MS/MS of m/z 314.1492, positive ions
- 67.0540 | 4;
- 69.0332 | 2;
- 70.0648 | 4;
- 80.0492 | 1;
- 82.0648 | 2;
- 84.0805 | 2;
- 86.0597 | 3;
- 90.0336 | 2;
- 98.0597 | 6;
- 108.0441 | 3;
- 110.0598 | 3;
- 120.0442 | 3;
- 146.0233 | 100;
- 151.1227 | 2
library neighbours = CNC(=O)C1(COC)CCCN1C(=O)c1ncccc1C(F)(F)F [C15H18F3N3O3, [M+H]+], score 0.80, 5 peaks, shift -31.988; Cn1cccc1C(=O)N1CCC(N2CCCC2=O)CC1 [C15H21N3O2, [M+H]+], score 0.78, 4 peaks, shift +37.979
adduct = [M+H]+
formula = C17H19N3O3
groups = amide; lactam; pyridine; piperidine; furan
smiles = O=C(c1cc2ncccc2o1)N1CCCC(N2CCCC2=O)C1
instrument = Orbitrap ID-X
collision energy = NCE 60%
